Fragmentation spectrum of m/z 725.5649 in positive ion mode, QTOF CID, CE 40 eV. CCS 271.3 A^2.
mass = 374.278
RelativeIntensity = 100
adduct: [2M+Na]+
neutral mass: 351.2886
formula: C20H37N3O2
